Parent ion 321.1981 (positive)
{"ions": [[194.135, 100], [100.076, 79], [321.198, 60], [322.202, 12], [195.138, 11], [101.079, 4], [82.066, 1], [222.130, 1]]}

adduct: [M+H]+
neutral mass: 320.1900
candidate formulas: C18H25FN2O2 (+2.6 ppm), C8H23F3N8O2 (+3.8 ppm), C16H33O2PS (-9.6 ppm); 19 CHNOPSFCl formulas within 10 ppm
formula: C18H25FN2O2
precursor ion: C18H26FN2O2+
smiles: CC1OCCNC1C(=O)N1CCC(Cc2ccccc2F)CC1
instrument: Bruker timsTOF Pro 2
collision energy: 20 eV
ccs: 178.9
